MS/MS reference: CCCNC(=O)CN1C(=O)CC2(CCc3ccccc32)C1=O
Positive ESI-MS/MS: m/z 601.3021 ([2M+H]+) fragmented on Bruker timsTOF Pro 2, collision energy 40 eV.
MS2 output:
**MAJOR** 301.156
**MODERATE** 214.087, 186.093, 242.082, 157.065
**MINOR** 283.145, 241.098
Collision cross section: 232.7
